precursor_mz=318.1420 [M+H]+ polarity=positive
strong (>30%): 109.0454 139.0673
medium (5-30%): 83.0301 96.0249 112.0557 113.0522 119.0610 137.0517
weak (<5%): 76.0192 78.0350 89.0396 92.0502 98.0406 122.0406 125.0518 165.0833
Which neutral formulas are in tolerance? C17H17F2N3O (+2.4 ppm), C16H22ClF2NO (-3.4 ppm), C11H19N5O6 (+3.8 ppm), C12H17F6N3 (+6.5 ppm); 38 CHNOPSFCl formulas within 10 ppm. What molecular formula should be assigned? C17H17F2N3O. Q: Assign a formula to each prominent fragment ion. 98.0406 C5H5FN+; 96.0249 C5H3FN+. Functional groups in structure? amide, benzene ring, pyridine, piperazine, aryl fluoride. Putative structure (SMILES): O=C(Cc1ccccc1F)N1CCN(c2ncccc2F)CC1. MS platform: Bruker timsTOF Pro 2. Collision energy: 60 eV. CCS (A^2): 159.2.
